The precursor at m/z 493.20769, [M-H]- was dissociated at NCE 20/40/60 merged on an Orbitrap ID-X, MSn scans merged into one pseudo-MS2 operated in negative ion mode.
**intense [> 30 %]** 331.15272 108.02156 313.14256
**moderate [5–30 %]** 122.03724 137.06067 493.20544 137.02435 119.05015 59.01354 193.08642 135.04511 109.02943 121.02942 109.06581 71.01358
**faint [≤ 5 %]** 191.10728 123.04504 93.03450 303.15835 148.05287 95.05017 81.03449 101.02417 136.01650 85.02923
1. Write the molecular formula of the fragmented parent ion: C25H33O10-
2. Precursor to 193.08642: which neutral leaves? C14H20O7
3. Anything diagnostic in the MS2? 59.01354 = acetate or sugar cross-ring ion
4. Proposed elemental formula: C25H34O10
5. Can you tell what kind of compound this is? Diarylheptanoids / Linear diarylheptanoids
6. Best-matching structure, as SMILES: OCC1OC(OC(CCCCc2ccc(O)c(O)c2)CCc2ccc(O)c(O)c2)C(O)C(O)C1O
7. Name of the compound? Rubranoside A
